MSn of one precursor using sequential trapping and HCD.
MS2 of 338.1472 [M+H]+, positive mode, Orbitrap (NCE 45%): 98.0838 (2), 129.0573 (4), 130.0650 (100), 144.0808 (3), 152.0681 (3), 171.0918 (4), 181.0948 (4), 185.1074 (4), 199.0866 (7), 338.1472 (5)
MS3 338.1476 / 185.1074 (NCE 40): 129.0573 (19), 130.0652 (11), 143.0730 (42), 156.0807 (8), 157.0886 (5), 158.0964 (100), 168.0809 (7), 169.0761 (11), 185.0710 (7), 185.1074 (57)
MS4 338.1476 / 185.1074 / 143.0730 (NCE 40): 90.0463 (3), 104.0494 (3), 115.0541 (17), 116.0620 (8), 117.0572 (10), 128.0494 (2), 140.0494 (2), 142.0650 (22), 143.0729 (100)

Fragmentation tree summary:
C17H19F3N3O+, minus C5H6F3NO gives C12H13N2+, minus C2H4N gives C10H9N+
formula	C17H18F3N3O
smiles	CC1CN(C(=O)c2ccnc3ccccc23)CCN1CC(F)(F)F
